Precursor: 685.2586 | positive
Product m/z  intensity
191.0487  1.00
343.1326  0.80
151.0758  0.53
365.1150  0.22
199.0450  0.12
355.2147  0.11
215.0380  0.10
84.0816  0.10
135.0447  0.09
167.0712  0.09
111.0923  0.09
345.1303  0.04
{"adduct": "[2M+H]+", "formula": "C15H22N2O5S", "smiles": "COc1cc(C)c(S(=O)(=O)NC2CCCCNC2=O)cc1OC", "name": "4,5-dimethoxy-2-methyl-N-(2-oxoazepan-3-yl)benzene-1-sulfonamide", "instrument": "Bruker timsTOF Pro 2", "collision_energy": "20/40/60 eV combined", "ccs": "263.6"}
